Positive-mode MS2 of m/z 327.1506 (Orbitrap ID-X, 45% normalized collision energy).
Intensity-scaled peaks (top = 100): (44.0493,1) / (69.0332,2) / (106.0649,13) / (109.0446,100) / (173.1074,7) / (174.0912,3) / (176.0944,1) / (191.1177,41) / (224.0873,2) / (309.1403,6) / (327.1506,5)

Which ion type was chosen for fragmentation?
[M+H]+
Neutral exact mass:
326.1431
What's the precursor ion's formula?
C19H20FN2O2+
MS2 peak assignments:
309.1403 C19H18FN2O+, 191.1177 C11H15N2O+, 173.1074 C11H13N2+, 109.0446 C7H6F+, 106.0649 C7H8N+
Fragment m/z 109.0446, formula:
C7H6F+
What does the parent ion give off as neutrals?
H2O (water) to 309.1403
Marker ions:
109.0446 = fluorobenzyl
What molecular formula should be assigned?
C19H19FN2O2
In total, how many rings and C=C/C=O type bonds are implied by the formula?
11
Which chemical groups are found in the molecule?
amide; lactam; benzene ring; aryl fluoride
SMILES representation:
Cc1ccc(NC(=O)Cc2ccc(F)cc2)cc1N1CCCC1=O
